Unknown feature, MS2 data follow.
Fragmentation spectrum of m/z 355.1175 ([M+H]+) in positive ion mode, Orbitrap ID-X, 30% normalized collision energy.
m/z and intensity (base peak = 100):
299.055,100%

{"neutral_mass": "354.1103", "precursor_ion": "C20H19O6+", "formula": "C20H18O6", "np_class": "Shikimates and Phenylpropanoids / Isoflavonoids / Isoflavones", "groups": "phenol, benzene ring, prenyl", "smiles": "c1cc(-c2coc3cc(O)cc(O)c3c2=O)c(O)c(CC=C(C)C)c1O", "name": "Licoisoflavone A", "reported_from": "Lupinus albus, Sophora moorcroftiana, Lupinus angustifolius, Glycyrrhiza uralensis, among others"}
